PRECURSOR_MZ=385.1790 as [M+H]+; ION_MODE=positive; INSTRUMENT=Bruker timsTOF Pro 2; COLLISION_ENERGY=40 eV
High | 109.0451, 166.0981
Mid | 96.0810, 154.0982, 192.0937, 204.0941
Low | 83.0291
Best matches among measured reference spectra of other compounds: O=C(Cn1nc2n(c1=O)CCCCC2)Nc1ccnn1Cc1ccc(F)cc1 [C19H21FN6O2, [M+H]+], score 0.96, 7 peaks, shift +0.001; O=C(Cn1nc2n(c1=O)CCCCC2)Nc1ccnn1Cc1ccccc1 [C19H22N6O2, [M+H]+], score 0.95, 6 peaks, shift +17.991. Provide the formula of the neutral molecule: C19H21FN6O2. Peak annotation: 204.0941 C11H11FN3+, 166.0981 C8H12N3O+, 109.0451 C7H6F+. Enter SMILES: O=C(Cn1nc2n(c1=O)CCCCC2)Nc1ccnn1Cc1ccccc1F.
